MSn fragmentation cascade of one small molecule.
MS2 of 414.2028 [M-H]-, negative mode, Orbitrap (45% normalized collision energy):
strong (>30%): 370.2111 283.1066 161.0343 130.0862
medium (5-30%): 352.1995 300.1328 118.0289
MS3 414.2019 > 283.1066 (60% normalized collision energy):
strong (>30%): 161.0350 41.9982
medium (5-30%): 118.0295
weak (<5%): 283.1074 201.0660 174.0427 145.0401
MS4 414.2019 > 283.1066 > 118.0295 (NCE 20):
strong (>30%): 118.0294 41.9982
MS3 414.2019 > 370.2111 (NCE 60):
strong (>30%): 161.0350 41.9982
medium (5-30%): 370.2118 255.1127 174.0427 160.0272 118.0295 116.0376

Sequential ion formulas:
C22H28N3O5- -(C6H13NO2)-> C16H15N2O3- -(C9H11NO2)-> C7H4NO-
C22H28N3O5- -(CO2)-> C21H28N3O3-
formula: C22H29N3O5
smiles: C1(Cn2c(=O)[nH]c3ccccc3c2=O)CCC(C(=O)NC(CC(C)C)C(=O)O)CC1
